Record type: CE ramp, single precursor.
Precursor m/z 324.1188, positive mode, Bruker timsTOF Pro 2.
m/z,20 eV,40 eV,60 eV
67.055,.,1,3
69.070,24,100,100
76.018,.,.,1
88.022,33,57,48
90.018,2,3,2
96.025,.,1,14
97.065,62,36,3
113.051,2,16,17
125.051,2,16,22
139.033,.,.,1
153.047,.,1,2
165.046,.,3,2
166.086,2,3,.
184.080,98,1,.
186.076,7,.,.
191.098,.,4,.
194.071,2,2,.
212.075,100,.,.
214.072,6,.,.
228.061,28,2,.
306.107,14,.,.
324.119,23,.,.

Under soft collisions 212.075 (C10H14NO2S+) leads; under hard collisions 69.070 (C5H9+) leads.
Adduct	[M+H]+
Fragments	306.107 C15H17FN3OS+, 228.061 C9H11FN3OS+, 212.075 C10H14NO2S+, 125.051 C6H6FN2+, 113.051 C5H6FN2+, 97.065 C6H9O+, 96.025 C5H3FN+, 88.022 C3H6NS+
Formula	C15H18FN3O2S
Smiles	O=C(Nc1ccc(F)cn1)C1CSCN1C(=O)C1CCCC1
